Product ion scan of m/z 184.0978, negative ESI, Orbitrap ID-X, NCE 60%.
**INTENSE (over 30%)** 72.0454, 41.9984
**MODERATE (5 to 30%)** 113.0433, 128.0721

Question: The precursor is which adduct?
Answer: [M-H]-
Question: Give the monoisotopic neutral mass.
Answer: 185.1052
Question: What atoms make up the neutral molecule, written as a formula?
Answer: C9H15NO3
Question: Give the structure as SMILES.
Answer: CCC(=O)N1CCCC(C(=O)O)C1
Question: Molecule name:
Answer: 1-propionylpiperidine-3-carboxylic acid
